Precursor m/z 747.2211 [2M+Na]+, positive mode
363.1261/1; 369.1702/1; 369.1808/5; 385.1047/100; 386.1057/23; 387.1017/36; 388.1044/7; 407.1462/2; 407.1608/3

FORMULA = C17H19ClN4O3
INSTRUMENT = Bruker timsTOF Pro 2
COLLISION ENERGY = 20 eV
CCS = 269.0
